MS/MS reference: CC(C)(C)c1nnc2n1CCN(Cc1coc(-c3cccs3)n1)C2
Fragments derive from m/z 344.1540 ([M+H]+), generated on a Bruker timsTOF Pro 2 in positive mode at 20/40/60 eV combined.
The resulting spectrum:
# MZ	Abundance	label
344.155	1000	C17H22N5OS+
109.012	778
180.138	220
136.022	162	C7H6NS+
179.130	146	C9H15N4+
164.017	126	C8H6NOS+
165.114	64	C8H13N4+
152.116	29
Ion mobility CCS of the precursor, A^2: 173.0
